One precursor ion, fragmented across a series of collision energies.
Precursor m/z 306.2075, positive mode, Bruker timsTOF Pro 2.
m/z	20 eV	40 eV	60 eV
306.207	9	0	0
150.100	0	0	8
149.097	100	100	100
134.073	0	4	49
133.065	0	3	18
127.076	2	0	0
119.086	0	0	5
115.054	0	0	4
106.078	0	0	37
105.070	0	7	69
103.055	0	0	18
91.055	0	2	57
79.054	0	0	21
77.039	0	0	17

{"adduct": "[M+H]+", "fragments": "149.097 C10H13O+; 134.073 C9H10O+; 133.065 C9H9O+; 106.078 C8H10+; 105.070 C8H9+; 103.055 C8H7+; 91.055 C7H7+; 79.054 C6H7+", "formula": "C18H27NO3", "smiles": "COc1c(C)cc(CN(C)C(=O)CCC2CCCO2)cc1C"}
